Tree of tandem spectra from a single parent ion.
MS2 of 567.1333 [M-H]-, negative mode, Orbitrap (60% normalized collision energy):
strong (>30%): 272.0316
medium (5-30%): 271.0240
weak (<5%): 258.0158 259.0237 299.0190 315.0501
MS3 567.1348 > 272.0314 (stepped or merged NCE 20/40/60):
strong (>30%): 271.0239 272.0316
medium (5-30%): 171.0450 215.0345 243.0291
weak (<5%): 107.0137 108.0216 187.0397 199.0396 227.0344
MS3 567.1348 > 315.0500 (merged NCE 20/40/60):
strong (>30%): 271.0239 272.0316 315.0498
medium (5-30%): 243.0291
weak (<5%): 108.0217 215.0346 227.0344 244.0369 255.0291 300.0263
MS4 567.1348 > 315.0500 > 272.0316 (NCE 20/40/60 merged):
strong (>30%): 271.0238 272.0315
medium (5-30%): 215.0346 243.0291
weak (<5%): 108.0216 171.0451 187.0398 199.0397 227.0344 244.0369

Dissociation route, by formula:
C25H27O15- -(C11H19O9)-> C14H8O6-
C25H27O15- -(C9H16O8)-> C16H11O7- -(C2H3O)-> C14H8O6-
Formula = C25H28O15
Class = 1-benzopyrans
Np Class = Shikimates and Phenylpropanoids; Xanthones; Plant xanthones
Smiles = c1c(OC)c(O)cc2oc3cc(O)c(C4OC(COC5OCC(O)(CO)C5O)C(O)C(O)C4O)c(O)c3c(=O)c12
Name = Polygalaxanthone III
Main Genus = Polygala
